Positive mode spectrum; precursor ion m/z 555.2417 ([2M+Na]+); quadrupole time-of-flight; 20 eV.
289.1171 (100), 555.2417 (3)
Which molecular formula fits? C13H18N2O4. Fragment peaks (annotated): 289.1171 C13H18N2NaO4+.
